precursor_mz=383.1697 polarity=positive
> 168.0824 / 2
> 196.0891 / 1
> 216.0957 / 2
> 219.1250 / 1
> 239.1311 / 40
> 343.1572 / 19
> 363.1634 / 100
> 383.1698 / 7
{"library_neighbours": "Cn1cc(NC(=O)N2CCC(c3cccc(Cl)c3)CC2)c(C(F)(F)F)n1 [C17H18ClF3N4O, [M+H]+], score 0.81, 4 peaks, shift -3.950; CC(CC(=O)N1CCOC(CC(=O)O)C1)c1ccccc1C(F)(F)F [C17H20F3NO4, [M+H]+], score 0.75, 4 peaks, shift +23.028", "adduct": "[M+H]+", "formula": "C18H21F3N4O2", "precursor_ion": "C18H22F3N4O2+", "fragments": "363.1634 C18H21F2N4O2+; 343.1572 C18H20FN4O2+", "neutral_losses": "FH (hydrogen fluoride) to 363.1634", "smiles": "CC(C)Cn1cc(NC(=O)N2CCOc3cc(F)ccc3C2)c(C(F)F)n1", "instrument": "Bruker timsTOF Pro 2", "collision_energy": "20 eV", "ccs": "186.5"}
